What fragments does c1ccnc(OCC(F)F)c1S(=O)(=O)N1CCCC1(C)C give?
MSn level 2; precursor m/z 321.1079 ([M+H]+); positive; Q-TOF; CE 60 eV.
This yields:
**DOMINANT [30-100%]** 96.0249
**INTERMEDIATE [5-30%]** 76.0183 / 138.0352 / 158.0415 / 81.0700 / 78.0339 / 95.0366 / 82.0287 / 124.0398 / 67.0419
**MINOR [0-5%]** 110.0402 / 75.0104 / 83.0293 / 94.0292 / 84.0811 / 108.0447 / 83.0855 / 157.9907 / 79.0545 / 139.0426
